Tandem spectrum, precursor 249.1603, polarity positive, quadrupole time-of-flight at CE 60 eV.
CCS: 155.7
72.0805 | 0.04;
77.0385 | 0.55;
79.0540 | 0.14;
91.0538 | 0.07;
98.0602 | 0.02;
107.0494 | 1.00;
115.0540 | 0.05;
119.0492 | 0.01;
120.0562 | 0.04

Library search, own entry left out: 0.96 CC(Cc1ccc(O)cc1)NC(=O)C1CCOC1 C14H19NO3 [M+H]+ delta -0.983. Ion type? [M+H]+. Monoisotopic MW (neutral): 248.1525. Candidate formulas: C14H20N2O2 (+2.2 ppm), C12H25O3P (-4.5 ppm), C9H21ClN6 (+5.6 ppm), C7H17FN8O (+8.4 ppm); 7 CHNOPSFCl formulas within 10 ppm. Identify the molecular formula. C14H20N2O2. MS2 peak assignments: 120.0562 C8H8O+, 115.0540 C9H7+, 107.0494 C7H7O+, 91.0538 C7H7+, 79.0540 C6H7+, 77.0385 C6H5+, 72.0805 C4H10N+. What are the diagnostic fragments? 107.0494 = hydroxybenzyl, 91.0538 = benzyl/tropylium, 77.0385 = phenyl. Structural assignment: CC(Cc1ccc(O)cc1)NC(=O)N1CCCC1.
